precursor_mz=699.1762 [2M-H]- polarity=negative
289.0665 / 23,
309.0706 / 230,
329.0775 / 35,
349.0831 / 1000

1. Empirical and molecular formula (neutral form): C14H17F3N2O3S
2. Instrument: Bruker timsTOF Pro 2
3. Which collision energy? 40 eV
4. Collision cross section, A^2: 263.2
